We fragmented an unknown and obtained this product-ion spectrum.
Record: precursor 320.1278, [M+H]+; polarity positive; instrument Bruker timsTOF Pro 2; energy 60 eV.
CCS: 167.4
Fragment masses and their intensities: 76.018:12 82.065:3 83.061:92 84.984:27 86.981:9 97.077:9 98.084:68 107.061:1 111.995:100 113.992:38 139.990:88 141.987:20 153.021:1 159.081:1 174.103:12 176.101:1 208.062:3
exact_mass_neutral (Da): 319.1200. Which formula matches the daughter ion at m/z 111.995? C5H3ClN+. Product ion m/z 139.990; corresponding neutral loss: C9H16N4. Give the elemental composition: C15H18ClN5O. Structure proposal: c1(Cl)cnccc1C(=O)N1CCN(C)C(c2nccn2C)C1.
